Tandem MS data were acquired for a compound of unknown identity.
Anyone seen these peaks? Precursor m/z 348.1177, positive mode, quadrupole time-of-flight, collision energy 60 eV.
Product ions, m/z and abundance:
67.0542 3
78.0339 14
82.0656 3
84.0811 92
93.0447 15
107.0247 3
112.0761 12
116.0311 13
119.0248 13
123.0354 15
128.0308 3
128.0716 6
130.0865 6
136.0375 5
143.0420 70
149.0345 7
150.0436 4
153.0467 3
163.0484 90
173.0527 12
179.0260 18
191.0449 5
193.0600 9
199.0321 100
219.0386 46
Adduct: [M+H]+
Formula: C14H16F3N3O4
Smiles: O=C(O)C1CCCN(C(=O)Nc2cccn(CC(F)(F)F)c2=O)C1
